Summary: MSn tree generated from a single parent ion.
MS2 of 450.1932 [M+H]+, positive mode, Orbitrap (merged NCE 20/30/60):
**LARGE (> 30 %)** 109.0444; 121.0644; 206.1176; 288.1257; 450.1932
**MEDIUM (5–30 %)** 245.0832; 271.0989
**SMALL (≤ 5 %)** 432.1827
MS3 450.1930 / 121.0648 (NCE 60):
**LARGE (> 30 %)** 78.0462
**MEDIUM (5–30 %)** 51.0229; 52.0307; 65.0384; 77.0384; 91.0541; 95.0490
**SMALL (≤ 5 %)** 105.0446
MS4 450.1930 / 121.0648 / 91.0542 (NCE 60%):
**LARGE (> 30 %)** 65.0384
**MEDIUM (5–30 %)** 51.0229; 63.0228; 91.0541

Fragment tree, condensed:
C24H25FN5O3+, minus C16H16FN5O2 gives C8H9O+, minus CH2O gives C7H7+
Identify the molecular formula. C24H24FN5O3. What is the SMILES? COc1ccc(CCC(=O)NCCn2ncc3c(=O)n(Cc4ccccc4F)cnc32)cc1.
